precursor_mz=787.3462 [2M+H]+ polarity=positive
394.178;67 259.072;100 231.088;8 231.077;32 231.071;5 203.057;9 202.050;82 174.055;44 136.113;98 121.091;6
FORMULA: C22H23N3O4
PRECURSOR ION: C44H47N6O8+
FRAGMENTS: 394.178 C22H24N3O4+, 231.077 C12H11N2O3+, 202.050 C11H8NO3+, 174.055 C10H8NO2+, 136.113 C9H14N+
SMILES: Cc1cc(C)c(NC(=O)CNC(=O)C(C)N2C(=O)c3ccccc3C2=O)c(C)c1
INSTRUMENT: Bruker timsTOF Pro 2
COLLISION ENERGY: 40 eV
CCS: 267.7
